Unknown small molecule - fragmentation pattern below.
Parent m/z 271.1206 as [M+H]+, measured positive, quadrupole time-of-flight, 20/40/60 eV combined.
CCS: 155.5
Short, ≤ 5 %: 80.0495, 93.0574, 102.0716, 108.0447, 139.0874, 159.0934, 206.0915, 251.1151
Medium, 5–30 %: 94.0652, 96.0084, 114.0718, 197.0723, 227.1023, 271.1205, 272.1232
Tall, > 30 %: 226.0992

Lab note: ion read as [M+H]+, so M = 271.1206 - 1.0073 = 270.1133 Da.
Q: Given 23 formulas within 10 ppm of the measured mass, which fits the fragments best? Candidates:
C12H19N2O3P 0.0 ppm, 78%
C11H15FN4O3 +1.9 ppm, 90%
C6H16ClFN8O +5.0 ppm, 73%
C14H14N4O2 +6.1 ppm, 76%
m/z 114.0718 fits C6H9FN+ from C11H15FN4O3 but has no sub-formula in C12H19N2O3P.
Fragment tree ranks C11H15FN4O3 first (+1.9 ppm, RDBE 6).
Fragment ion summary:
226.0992 C10H13FN3O2+, loss of formamide (or NH3 + CO) (CH3NO)
197.0723 C9H10FN2O2+, loss of C2H6N2O
114.0718 C6H9FN+, loss of C5H7N3O3
96.0084 C4H2NO2+, loss of C7H14FN3O
94.0652 C6H8N+, loss of C5H8FN3O3
Fragments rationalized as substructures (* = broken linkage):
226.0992 *CN1CC(F)CC1CNC(=O)c1ccon1
197.0723 *CC(F)CC(*)CNC(=O)c1ccon1
114.0718 *CC1CC(F)CN1C*
96.0084 *C(=O)c1ccon1
The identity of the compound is NC(=O)CN1CC(F)CC1CNC(=O)c1ccon1, formula C11H15FN4O3.
